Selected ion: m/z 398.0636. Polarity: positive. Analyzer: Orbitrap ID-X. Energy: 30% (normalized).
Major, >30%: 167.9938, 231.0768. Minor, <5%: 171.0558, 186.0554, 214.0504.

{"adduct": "[M+H]+", "formula": "C19H15N3O3S2", "smiles": "COc1cc(C=C(C#N)C(N)=O)cc(CSc2nc3ccccc3s2)c1O", "name": "Tyrphostin AG 825"}
